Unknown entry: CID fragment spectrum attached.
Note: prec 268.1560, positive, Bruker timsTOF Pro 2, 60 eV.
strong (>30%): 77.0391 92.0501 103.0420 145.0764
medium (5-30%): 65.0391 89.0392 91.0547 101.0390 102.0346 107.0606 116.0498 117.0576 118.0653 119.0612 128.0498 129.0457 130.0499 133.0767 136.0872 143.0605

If [M+H]+ is correct, the neutral compound is 268.1560 - 1.0073 = 267.1487 Da.
We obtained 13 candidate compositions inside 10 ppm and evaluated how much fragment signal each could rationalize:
C15H17N5 +1.2 ppm, 97%
C12H18FN5O -3.1 ppm, 89%
C14H22ClN3 -5.6 ppm, 57%
C14H21NO4 +6.2 ppm, 51%
C9H19F2N5O2 -7.3 ppm, 20%
The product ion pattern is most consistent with C15H17N5 (mass error +1.2 ppm, RDBE 10).
Observed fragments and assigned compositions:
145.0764 C9H9N2+, loss of C6H9N3
129.0457 C8H5N2+, loss of C7H13N3
128.0498 C9H6N+, loss of C6H12N4
119.0612 C7H7N2+, loss of C8H11N3
116.0498 C8H6N+, loss of C7H12N4
107.0606 C6H7N2+, loss of C9H11N3
102.0346 C7H4N+, loss of C8H14N4
92.0501 C6H6N+, loss of C9H12N4
77.0391 C6H5+, loss of C9H13N5; phenyl
Annotation: Cc1cc(C)nc(NCc2nc3ccccc3n2C)n1, C15H17N5
